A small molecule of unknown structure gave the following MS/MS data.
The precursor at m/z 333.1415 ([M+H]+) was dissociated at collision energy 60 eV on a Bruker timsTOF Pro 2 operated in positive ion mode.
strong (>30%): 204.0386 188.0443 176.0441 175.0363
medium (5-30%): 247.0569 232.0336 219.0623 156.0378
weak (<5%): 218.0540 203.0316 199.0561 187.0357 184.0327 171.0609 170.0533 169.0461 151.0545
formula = C18H18F2N2O2
groups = amide; methoxy; primary amine; benzene ring; pyrrolidine; aryl fluoride
smiles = C1CC(N)CN1C(=O)c1ccc(-c2ccc(OC)cc2F)cc1F
name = 1-{2',3-difluoro-4'-methoxy-[1,1'-biphenyl]-4-carbonyl}pyrrolidin-3-amine
